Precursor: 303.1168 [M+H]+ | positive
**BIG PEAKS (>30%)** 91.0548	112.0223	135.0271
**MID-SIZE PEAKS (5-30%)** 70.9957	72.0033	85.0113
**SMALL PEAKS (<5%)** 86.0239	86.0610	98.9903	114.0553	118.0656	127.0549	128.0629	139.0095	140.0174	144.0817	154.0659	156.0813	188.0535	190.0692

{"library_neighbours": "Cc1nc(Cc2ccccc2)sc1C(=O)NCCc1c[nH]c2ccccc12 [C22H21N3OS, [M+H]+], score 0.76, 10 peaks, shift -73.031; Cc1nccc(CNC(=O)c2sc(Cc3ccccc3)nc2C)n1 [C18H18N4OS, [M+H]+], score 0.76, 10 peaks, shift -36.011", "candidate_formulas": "C12H21ClF2O4 (-0.4 ppm), C8H20ClFN6OS (+1.1 ppm), C16H18N2O2S (+2.1 ppm), C14H23O3PS (-3.4 ppm), C9H18F3N4O2P (-8.0 ppm); 49 CHNOPSFCl formulas within 10 ppm", "formula": "C16H18N2O2S", "fragments": "112.0223 C5H6NS+; 91.0548 C7H7+", "diagnostic_ions": "91.0548 = benzyl/tropylium", "smiles": "Cc1nc(Cc2ccccc2)sc1C(=O)N1CCC(O)C1", "name": "(3S)-1-(2-benzyl-4-methyl-1,3-thiazole-5-carbonyl)pyrrolidin-3-ol", "instrument": "Bruker timsTOF Pro 2", "collision_energy": "60 eV", "ccs": "174.0"}
